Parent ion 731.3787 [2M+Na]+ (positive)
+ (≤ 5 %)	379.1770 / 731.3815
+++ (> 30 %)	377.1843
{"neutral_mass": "354.1943", "formula": "C21H26N2O3", "fragments": "377.1843 C21H26N2NaO3+", "instrument": "Bruker timsTOF Pro 2", "collision_energy": "20 eV", "ccs": "271.6"}
